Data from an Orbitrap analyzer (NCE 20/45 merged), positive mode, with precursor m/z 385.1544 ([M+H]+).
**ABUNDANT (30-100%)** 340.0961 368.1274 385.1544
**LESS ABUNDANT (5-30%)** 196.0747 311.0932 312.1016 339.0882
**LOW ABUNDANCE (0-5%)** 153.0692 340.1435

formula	C24H20N2O3
fragments	368.1274 C24H18NO3+; 340.0961 C22H14NO3+; 339.0882 C22H13NO3+; 312.1016 C21H14NO2+; 311.0932 C21H13NO2+
groups	amide, benzene ring
smiles	CCOc1cccc2cc(C(N)=O)c(=Nc3ccc(-c4ccccc4)cc3)oc12
